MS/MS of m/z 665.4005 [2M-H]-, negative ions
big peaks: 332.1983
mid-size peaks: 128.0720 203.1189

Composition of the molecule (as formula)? C18H27N3O3
Formula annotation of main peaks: 332.1983 C18H26N3O3-, 203.1189 C12H15N2O-, 128.0720 C6H10NO2-
Write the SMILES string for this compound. C1(C(=O)O)CCC(NC(=O)Cc2c(C)nc(C(C)CC)nc2C)C1
Name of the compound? rac-(1R,3S)-3-{2-[2-(butan-2-yl)-4,6-dimethylpyrimidin-5-yl]acetamido}cyclopentane-1-carboxylic acid
MS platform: Bruker timsTOF Pro 2
Which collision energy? 40 eV
Collision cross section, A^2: 273.2
